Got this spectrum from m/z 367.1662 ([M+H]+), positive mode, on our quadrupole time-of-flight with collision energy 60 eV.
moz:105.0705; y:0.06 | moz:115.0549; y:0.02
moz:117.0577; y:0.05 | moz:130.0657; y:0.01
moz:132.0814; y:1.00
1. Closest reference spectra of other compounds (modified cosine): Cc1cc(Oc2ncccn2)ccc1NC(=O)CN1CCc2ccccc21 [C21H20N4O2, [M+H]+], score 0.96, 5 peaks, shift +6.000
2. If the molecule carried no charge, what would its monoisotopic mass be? 366.1580
3. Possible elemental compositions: C21H22N2O4 (+2.6 ppm), C15H23N6O3P (+5.5 ppm), C15H31N2O2PS2 (+6.7 ppm), C10H23F4N6O2P (+9.0 ppm), C14H27N2O7P (+9.1 ppm); 79 CHNOPSFCl formulas within 10 ppm
4. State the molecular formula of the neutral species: C21H22N2O4
5. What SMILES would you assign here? CC(=O)N1CCc2ccccc2C1CC(=O)NCc1cccc(C(=O)O)c1
6. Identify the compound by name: 3-{[2-(2-acetyl-1,2,3,4-tetrahydroisoquinolin-1-yl)acetamido]methyl}benzoic acid
